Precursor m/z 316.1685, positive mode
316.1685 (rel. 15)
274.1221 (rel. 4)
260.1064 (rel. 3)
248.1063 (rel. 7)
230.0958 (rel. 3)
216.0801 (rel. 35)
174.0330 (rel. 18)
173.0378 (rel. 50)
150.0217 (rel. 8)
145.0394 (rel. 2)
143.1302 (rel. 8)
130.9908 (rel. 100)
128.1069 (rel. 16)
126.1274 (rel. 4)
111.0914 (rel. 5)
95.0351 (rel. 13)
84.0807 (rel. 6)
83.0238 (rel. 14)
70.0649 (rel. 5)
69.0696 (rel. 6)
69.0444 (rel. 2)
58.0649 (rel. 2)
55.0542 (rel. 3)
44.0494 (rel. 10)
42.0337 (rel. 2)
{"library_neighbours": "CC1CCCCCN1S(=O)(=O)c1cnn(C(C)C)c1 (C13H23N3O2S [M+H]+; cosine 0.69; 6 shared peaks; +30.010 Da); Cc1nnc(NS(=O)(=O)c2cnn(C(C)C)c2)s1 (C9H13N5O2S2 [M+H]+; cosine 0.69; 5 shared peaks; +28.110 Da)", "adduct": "[M+H]+", "formula": "C14H25N3O3S", "smiles": "CC(C)C1CN(S(=O)(=O)c2cnn(C(C)C)c2)CCCO1", "instrument": "Orbitrap ID-X, MSn scans merged into one pseudo-MS2", "collision_energy": "merged NCE 20/30/40/60"}
